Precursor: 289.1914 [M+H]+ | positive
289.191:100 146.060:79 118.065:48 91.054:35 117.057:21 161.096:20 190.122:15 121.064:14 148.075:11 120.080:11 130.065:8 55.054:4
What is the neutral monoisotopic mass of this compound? 288.1838
Which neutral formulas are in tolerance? C17H24N2O2 (+1.2 ppm), C7H22F2N8O2 (+2.6 ppm), C14H25FN2O3 (-2.8 ppm), C12H25ClN6 (+4.2 ppm), C15H29O3P (-4.5 ppm); 6 CHNOPSFCl formulas within 5 ppm
What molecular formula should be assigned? C17H24N2O2
Which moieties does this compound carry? amide, alcohol, pyridine, pyrrolidine
Q: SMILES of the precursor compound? CCCC1(CO)CCN(C(=O)c2cccnc2C2CC2)C1
Instrument: Orbitrap ID-X
CE: NCE 20/45/60 merged
